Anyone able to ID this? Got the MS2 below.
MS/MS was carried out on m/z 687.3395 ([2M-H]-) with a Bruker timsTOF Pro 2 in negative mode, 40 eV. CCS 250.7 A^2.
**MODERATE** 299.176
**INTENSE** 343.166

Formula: C19H24N2O4
Smiles: O=C(O)CCC1CCCCN1C(=O)c1ccc(N2CCCC2=O)cc1
